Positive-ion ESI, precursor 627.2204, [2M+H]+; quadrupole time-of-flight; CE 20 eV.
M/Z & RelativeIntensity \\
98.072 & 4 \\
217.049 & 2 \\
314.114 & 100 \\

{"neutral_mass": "313.1063", "formula": "C16H15N3O4", "fragments": "314.114 C16H16N3O4+, 98.072 C4H8N3+", "smiles": "COc1ccc2c(CC(=O)NCc3cc[nH]n3)cc(=O)oc2c1"}
